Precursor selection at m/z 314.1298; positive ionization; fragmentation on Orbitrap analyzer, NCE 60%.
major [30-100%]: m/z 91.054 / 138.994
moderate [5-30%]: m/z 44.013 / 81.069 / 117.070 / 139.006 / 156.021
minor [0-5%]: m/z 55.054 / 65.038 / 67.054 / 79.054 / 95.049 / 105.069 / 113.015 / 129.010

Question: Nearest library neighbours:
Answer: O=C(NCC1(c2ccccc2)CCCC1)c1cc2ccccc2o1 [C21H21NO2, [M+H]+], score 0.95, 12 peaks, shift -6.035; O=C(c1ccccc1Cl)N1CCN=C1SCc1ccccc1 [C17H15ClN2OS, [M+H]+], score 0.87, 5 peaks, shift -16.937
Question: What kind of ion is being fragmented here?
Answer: [M+H]+
Question: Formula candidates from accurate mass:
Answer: C9H17F6N3O2 (+0.1 ppm), C9H18ClF2N7O (-1.3 ppm), C12H17ClFN7 (+2.3 ppm), C19H20ClNO (-2.6 ppm), C12H16F5N3O (+3.7 ppm); 20 CHNOPSFCl formulas within 5 ppm
Question: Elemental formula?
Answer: C19H20ClNO
Question: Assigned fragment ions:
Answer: 138.994 C7H4ClO+; 91.054 C7H7+; 81.069 C6H9+
Question: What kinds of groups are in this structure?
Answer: amide, benzene ring, aryl chloride
Question: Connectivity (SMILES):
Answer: O=C(NCC1(c2ccccc2)CCCC1)c1ccc(Cl)cc1
